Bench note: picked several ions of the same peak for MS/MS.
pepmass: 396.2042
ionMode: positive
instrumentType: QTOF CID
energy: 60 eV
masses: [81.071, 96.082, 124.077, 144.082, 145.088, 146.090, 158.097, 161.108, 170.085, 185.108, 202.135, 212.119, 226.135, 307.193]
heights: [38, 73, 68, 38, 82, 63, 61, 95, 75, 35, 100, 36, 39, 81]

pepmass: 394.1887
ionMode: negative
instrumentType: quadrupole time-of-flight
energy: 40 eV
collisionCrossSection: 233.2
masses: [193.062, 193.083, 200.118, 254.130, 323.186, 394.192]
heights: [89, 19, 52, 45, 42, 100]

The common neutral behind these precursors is 395.1969 from 396.2042 as [M+H]+; 395.1960 from 394.1887 as [M-H]-.
- Formula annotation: C21H25N5O3
- Main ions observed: from the [M-H]- precursor, 323.186 C19H23N4O-, 254.130 C15H16N3O-, 200.118 C12H14N3-, 193.062 C9H9N2O3-
- Canonical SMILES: Cc1cc(C)cc(-n2nc(NC(=O)C3CCC4(CC3)NC(=O)NC4=O)cc2C)c1
- Compound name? N-[1-(3,5-dimethylphenyl)-5-methyl-1H-pyrazol-3-yl]-2,4-dioxo-1,3-diazaspiro[4.5]decane-8-carboxamide
